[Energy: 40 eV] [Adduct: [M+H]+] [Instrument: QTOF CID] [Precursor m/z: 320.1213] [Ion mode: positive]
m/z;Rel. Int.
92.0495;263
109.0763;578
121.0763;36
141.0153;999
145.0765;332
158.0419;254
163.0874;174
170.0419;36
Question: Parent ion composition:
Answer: C16H16F2N3O2+
Question: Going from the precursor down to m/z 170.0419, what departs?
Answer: C8H10N2O
Question: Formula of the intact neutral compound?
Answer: C16H15F2N3O2
Question: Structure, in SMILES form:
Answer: Cc1ccc(NC(=O)CCNC(=O)c2c(F)cccc2F)nc1
Question: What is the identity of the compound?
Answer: 3-[(2,6-difluorophenyl)formamido]-N-(5-methylpyridin-2-yl)propanamide
